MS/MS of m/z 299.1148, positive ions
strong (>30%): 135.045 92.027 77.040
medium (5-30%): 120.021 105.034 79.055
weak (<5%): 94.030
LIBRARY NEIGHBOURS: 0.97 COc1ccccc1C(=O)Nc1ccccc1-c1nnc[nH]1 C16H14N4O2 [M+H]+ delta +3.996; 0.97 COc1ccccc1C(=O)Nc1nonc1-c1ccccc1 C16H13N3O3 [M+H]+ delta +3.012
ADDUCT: [M+H]+
CANDIDATE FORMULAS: C15H14N4O3 (+3.1 ppm), C11H22O7S (-3.7 ppm), C12H18N4O3S (-8.2 ppm); 38 CHNOPSFCl formulas within 10 ppm
FORMULA: C15H14N4O3
SMILES: COc1ccccc1C(=O)NCc1nc(-c2ccco2)n[nH]1
INSTRUMENT: Bruker timsTOF Pro 2
COLLISION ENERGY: 60 eV
CCS: 169.7
